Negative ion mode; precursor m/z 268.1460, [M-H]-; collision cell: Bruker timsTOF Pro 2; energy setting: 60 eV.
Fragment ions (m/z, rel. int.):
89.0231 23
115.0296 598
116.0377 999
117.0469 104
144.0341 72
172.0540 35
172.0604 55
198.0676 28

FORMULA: C16H19N3O
SMILES: C1CC1C(C1CC1)N(C)C(=O)c1c[nH]c2ncccc12
NAME: N-(dicyclopropylmethyl)-N-methyl-1H-pyrrolo[2,3-b]pyridine-3-carboxamide
